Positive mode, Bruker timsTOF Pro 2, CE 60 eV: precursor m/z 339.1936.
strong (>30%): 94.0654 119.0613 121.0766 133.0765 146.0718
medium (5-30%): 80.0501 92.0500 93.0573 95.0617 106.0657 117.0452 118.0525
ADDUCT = [M+H]+
FORMULA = C18H22N6O
SMILES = Cc1ccnc(NCC2CCC(=O)N(C)C2c2cnn(C)c2)c1C#N
